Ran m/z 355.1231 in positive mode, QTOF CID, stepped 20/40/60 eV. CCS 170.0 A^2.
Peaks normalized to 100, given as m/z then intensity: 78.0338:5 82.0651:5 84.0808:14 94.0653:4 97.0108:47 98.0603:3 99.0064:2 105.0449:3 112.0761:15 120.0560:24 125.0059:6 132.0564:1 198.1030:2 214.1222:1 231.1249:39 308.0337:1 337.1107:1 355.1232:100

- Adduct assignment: [M+H]+
- Fingerprint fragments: 84.0808 = tetrahydropyridinium (piperidine type)
- Candidate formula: C18H18N4O2S
- Note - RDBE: 12
- Structure, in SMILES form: O=C(Cc1ccsc1)N1CCC(c2nc(-c3ccccn3)no2)CC1
